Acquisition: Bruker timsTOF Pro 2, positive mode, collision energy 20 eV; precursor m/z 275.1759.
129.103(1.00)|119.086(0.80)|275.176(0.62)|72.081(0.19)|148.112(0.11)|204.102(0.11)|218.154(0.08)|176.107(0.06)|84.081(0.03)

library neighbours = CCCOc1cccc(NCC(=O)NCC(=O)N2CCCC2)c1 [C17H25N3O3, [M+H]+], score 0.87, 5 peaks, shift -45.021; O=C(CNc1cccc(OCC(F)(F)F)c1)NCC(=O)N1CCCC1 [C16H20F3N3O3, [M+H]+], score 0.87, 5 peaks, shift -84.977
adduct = [M+H]+
candidate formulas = C16H22N2O2 (+1.8 ppm), C15H27ClO2 (-4.9 ppm), C9H19FN8O (+7.4 ppm); 8 CHNOPSFCl formulas within 10 ppm
formula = C16H22N2O2
precursor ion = C16H23N2O2+
fragments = 204.102 C12H14NO2+, 148.112 C10H14N+, 129.103 C6H13N2O+, 119.086 C9H11+, 72.081 C4H10N+
smiles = Cc1ccccc1C(C)C(=O)N1CC(=O)NCC1(C)C
